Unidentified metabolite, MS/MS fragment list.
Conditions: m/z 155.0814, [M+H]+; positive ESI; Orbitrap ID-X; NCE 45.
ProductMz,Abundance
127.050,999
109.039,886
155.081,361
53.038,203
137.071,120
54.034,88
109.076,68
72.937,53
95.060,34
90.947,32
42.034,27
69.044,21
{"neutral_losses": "H2O (water) to 137.071; C2H4 (ethylene) to 127.050; CH2O2 (formic acid (or H2O + CO)) to 109.076", "formula": "C7H10N2O2", "smiles": "CCn1nc(C(=O)O)cc1C", "name": "1-ethyl-5-methyl-1H-pyrazole-3-carboxylic acid"}
